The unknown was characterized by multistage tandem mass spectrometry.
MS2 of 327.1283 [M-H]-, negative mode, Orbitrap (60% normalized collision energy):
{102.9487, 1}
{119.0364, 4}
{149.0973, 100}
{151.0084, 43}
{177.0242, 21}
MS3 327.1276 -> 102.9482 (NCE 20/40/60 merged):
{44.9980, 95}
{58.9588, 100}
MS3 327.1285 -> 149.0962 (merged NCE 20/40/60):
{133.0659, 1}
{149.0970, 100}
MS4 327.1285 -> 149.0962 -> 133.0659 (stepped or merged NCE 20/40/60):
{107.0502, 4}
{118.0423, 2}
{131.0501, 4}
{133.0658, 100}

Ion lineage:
C17H19N4OS- -(C7H6N4S)-> C10H13O- -(CH4)-> C9H9O-
FORMULA	C17H20N4OS
SMILES	c1(OCCSc2ncnc3nc[nH]c23)cc(C)ccc1C(C)C
